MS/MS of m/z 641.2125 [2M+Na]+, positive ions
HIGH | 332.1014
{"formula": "C17H15N3O3", "fragments": "332.1014 C17H15N3NaO3+", "rdbe": "12", "instrument": "Bruker timsTOF Pro 2", "collision_energy": "20/40/60 eV combined", "ccs": "224.3"}
